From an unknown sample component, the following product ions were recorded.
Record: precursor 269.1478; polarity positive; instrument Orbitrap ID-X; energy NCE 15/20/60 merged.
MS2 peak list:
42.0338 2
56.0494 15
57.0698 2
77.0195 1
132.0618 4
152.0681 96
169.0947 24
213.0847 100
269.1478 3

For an [M+H]+ ion, the uncharged species has mass 269.1478 - 1.0073 = 268.1405 Da.
Candidates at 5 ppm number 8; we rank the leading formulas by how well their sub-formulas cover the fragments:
C11H19F3N2O2 +2.5 ppm, 100%
C9H16N8O2 +3.4 ppm, 98%
C12H23F2O2P +0.6 ppm, 52%
Under C11H19F3N2O2, m/z 132.0618 reads as C6H8F2N+; under C9H16N8O2 it has no valid formula.
On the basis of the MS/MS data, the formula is C11H19F3N2O2 (+2.5 ppm; 2 rings and double bonds).
Annotated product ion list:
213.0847 C7H12F3N2O2+, loss of butene (C4H8)
169.0947 C6H12F3N2+, loss of a Boc group, as isobutene + CO2 (C5H8O2)
152.0681 C6H9F3N+, loss of C5H11NO2
132.0618 C6H8F2N+, loss of C5H12FNO2
56.0494 C3H6N+, loss of C8H14F3NO2
Compound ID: cis-3-(Boc-amino)-5-(trifluormethyl)piperidine; molecular formula C11H19F3N2O2; SMILES CC(C)(C)OC(=O)NC1CNCC(C(F)(F)F)C1
